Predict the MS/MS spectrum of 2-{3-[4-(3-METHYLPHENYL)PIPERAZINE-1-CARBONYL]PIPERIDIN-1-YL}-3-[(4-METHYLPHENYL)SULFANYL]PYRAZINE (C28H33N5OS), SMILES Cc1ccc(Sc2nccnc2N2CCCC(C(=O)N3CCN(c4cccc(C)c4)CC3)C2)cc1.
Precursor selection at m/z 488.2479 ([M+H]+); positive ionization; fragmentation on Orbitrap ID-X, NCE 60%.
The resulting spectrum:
tall (above 30% of base peak)	160.087,164.027,192.059,220.054,230.074,284.121
medium (5-30%)	94.065,138.012,166.043,177.138,188.082,256.090
